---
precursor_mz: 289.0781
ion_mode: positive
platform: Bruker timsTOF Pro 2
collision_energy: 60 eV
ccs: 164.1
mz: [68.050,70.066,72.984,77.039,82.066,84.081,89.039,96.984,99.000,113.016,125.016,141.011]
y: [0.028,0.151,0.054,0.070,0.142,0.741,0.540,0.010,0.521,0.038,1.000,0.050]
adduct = [M+H]+
neutral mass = 288.0699
fragments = 125.016 C5H5N2S+, 113.016 C6H6Cl+, 89.039 C7H5+, 84.081 C5H10N+, 82.066 C5H8N+, 77.039 C6H5+, 70.066 C4H8N+
diagnostic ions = 77.039 = phenyl, 70.066 = pyrrolinium (proline/pyrrolidine immonium)
formula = C12H17ClN2O2S
groups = secondary amine; sulfonamide; benzene ring; pyrrolidine; aryl chloride
smiles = c1(S(=O)(=O)NCC2CCCN2)ccc(C)cc1Cl
